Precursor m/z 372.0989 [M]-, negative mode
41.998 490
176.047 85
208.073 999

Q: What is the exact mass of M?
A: 372.0989
Q: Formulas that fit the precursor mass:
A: C18H17ClN4O3 (-1.5 ppm), C13H17ClF4N4O2 (+2.0 ppm), C21H18F2O2S (-3.2 ppm), C19H17F5S (+3.3 ppm); 69 CHNOPSFCl formulas within 5 ppm
Q: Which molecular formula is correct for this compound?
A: C18H17ClN4O3
Q: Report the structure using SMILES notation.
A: CC(C)NC(=O)Cn1cccc(-c2nc(-c3ccc(Cl)cc3)no2)c1=O
Q: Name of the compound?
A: 2-{3-[3-(4-CHLOROPHENYL)-1,2,4-OXADIAZOL-5-YL]-2-OXO-1,2-DIHYDROPYRIDIN-1-YL}-N-(PROPAN-2-YL)ACETAMIDE
Q: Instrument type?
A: Orbitrap ID-X
Q: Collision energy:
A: 60% (normalized)
